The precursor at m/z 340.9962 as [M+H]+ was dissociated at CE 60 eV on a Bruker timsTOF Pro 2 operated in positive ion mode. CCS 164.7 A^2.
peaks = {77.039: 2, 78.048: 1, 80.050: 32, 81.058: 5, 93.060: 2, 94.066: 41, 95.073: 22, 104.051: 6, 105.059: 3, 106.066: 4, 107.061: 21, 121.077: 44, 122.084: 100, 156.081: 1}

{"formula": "C13H13BrN2O2S", "smiles": "Cc1ccc(NS(=O)(=O)c2ccccc2Br)c(C)n1"}
